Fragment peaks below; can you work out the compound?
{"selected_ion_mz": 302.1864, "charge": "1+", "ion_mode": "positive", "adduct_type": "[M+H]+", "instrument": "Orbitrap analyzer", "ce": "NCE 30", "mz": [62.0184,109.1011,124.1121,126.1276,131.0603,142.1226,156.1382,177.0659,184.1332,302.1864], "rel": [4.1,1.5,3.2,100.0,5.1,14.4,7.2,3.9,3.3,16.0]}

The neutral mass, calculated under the [M+H]+ assumption, is 302.1864 - 1.0073 = 301.1791 Da.
How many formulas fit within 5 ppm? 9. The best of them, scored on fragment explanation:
C17H23N3O2 +0.3 ppm, 97%
C14H24FN3O3 -3.5 ppm, 91%
C12H23F4N3O +4.6 ppm, 85%
C17H23N3O2 explains the most fragment signal, so it is taken as the formula (+0.3 ppm, 8 rings plus double bonds).
Identify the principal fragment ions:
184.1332 C10H18NO2+, loss of C7H6N2
156.1382 C9H18NO+, loss of C8H6N2O
142.1226 C8H16NO+, loss of C9H8N2O
131.0603 C8H7N2+, loss of C9H17NO2
126.1276 C8H16N+, loss of C9H8N2O2
124.1121 C8H14N+, loss of C9H10N2O2
Bond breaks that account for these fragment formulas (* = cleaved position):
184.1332 *CC(=O)N1CCC(CC)(CO)CC1
142.1226 *N1CCC(CC)(CO)CC1
131.0603 *Cn1cc2ccccc2n1
126.1276 *CC1(CC)CCN(*)CC1
It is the C17H23N3O2 compound drawn as CCC1(CO)CCN(C(=O)Cn2cc3ccccc3n2)CC1.
